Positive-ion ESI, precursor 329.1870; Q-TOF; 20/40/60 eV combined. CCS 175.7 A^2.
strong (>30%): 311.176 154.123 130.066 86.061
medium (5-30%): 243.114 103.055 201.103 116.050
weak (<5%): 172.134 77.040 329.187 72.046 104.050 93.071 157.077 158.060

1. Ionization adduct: [M+H]+
2. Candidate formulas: C19H24N2O3 (+3.1 ppm), C19H24F4 (-5.1 ppm), C14H30FO5P (-5.4 ppm), C16H25F5O (-8.6 ppm), C9H28N8OS2 (-9.2 ppm); 38 CHNOPSFCl formulas within 10 ppm
3. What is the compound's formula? C19H24N2O3
4. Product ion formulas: 311.176 C19H23N2O2+; 243.114 C14H15N2O2+; 201.103 C12H13N2O+; 154.123 C9H16NO+; 130.066 C9H8N+; 116.050 C8H6N+; 103.055 C8H7+; 86.061 C4H8NO+
5. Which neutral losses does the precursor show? H2O (water) to 311.176
6. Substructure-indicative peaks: 77.040 = phenyl
7. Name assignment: 4-{3-[3-(2-hydroxycyclopentyl)morpholin-4-yl]-3-oxopropyl}benzonitrile
8. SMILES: N#Cc1ccc(CCC(=O)N2CCOCC2C2CCCC2O)cc1
